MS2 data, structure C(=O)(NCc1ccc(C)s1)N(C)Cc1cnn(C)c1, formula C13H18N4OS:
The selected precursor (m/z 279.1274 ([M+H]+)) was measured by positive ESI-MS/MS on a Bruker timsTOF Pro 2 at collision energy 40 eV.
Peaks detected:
67.055:2
77.039:4
78.047:4
83.061:7 C4H7N2+
95.061:100 C5H7N2+
99.055:2 C4H7N2O+
111.027:97 C6H7S+
126.103:2 C6H12N3+
138.067:7 C6H8N3O+
